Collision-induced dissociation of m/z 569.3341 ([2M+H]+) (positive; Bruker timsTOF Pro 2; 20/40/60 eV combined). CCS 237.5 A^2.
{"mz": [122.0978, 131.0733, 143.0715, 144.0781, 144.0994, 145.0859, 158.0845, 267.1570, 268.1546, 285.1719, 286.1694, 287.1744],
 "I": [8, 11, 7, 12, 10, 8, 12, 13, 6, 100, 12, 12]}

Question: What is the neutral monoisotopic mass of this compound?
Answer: 284.1637
Question: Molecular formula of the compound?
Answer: C16H20N4O
Question: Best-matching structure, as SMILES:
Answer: Cc1ccccc1-n1cc(CN2CC(O)C3(CC3)C2)nn1
Question: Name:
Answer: 5-{[1-(2-methylphenyl)-1H-1,2,3-triazol-4-yl]methyl}-5-azaspiro[2.4]heptan-7-ol
